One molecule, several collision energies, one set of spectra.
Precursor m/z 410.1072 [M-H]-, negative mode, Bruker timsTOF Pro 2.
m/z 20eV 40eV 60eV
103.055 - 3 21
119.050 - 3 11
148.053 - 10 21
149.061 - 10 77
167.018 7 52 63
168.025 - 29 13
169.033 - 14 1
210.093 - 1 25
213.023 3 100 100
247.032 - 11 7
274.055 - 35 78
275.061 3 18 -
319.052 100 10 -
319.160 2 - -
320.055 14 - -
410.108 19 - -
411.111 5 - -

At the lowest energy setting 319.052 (C15H13NO5S-) is the base peak; at the highest, 213.023 (C9H9O4S-) is.
Question: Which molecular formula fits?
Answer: C22H21NO5S
Question: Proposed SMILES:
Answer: c1ccc(COc2ccc(NS(=O)(=O)c3ccc(CCC(=O)O)cc3)cc2)cc1
